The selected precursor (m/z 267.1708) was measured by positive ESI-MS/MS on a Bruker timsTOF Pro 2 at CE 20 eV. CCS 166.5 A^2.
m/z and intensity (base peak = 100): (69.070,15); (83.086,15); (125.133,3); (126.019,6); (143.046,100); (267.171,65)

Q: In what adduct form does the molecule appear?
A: [M+H]+
Q: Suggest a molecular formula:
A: C14H22N2O3
Q: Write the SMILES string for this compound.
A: o1nc(OC)cc1C(=O)NCC1(C)CCCCCC1
